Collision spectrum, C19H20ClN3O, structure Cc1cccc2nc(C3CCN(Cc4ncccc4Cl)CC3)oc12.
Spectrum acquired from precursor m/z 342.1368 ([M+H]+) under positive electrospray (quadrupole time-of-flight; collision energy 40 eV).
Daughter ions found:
s, over 30%: 96.0816 [C6H10N+],186.0921 [C12H12NO+],229.1343 [C14H17N2O+]
m, 5 to 30%: 93.0581 [C6H7N+],94.0658 [C6H8N+],95.0732 [C6H9N+],127.0192 [C9H3O+],134.0610 [C8H8NO+],174.0922 [C11H12NO+],200.1076 [C13H14NO+],207.0685 [C11H12ClN2+],216.1262,342.1350 [C19H21ClN3O+]
w, up to 5%: 126.0113 [C6H5ClN+],219.0685,340.1210
Ion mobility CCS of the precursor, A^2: 187.4
